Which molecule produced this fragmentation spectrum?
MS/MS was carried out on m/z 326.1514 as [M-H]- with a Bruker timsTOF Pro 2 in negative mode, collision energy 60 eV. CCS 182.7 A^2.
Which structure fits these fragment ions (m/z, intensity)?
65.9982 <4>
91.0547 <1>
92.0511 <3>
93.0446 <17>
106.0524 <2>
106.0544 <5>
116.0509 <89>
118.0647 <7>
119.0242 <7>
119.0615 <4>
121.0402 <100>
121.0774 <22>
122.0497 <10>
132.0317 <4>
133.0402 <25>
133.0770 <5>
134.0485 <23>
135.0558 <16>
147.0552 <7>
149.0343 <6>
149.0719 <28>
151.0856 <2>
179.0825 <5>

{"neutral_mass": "327.1583", "precursor_ion": "C18H20N3O3-", "fragments": "149.0719 C8H9N2O-; 121.0402 C6H5N2O-; 116.0509 C8H6N-", "formula": "C18H21N3O3", "rdbe": "10", "groups": "amide; alcohol; benzene ring; pyrazole", "name": "{1-[3-(oxan-4-yl)-1H-pyrazole-4-carbonyl]-2,3-dihydro-1H-indol-3-yl}methanol", "smiles": "O=C(c1c[nH]nc1C1CCOCC1)N1CC(CO)c2ccccc21"}
